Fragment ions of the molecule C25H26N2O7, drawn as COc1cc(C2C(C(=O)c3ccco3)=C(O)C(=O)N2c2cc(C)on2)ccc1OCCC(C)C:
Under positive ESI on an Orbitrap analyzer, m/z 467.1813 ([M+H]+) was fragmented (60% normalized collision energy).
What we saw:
95.0123	999	C5H3O2+
203.0701	704
127.0498	605	C5H7N2O2+
195.0398	349	C8H7N2O4+
109.0393	191	C5H5N2O+
119.0124	188	C7H3O2+
177.0294	125	C8H5N2O3+
211.0390	74
167.0452	71	C7H7N2O3+
221.0444	59
145.0281	52
188.0468	46
